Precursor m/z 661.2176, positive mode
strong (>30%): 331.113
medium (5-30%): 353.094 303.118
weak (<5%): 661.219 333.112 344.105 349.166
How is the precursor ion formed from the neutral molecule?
[2M+H]+
What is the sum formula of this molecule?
C14H19FN2O4S
Annotate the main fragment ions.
331.113 C14H20FN2O4S+
MS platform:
Bruker timsTOF Pro 2
CE:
20 eV
CCS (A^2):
243.7
